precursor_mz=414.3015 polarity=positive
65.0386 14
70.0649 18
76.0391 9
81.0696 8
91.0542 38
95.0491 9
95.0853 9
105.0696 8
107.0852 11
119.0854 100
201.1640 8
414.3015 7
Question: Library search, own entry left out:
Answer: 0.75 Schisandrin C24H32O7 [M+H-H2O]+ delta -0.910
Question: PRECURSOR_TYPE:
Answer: [M+H-2H2O]+
Question: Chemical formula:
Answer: C26H43NO5
Question: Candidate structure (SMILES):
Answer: CC(CCC(=O)NCC(=O)O)C1CCC2C3C(O)CC4CC(O)CCC4(C)C3CCC12C
Question: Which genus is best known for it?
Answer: Homo
Question: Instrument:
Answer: Orbitrap ID-X, MSn scans merged into one pseudo-MS2
Question: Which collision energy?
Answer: stepped or merged NCE 20/30/40/60
